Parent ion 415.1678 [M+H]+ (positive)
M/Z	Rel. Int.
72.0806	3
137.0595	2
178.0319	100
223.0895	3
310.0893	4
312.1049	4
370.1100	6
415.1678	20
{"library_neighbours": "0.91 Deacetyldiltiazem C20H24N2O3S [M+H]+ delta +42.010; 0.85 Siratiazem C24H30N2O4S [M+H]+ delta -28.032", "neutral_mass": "414.1613", "formula": "C22H26N2O4S", "precursor_ion": "C22H27N2O4S+", "class": "Organoheterocyclic compounds / Benzothiazepines", "name": "diltiazem", "smiles": "COc1ccc(C2Sc3ccccc3N(CCN(C)C)C(=O)C2OC(C)=O)cc1", "instrument": "Orbitrap ID-X", "collision_energy": "NCE 20%"}
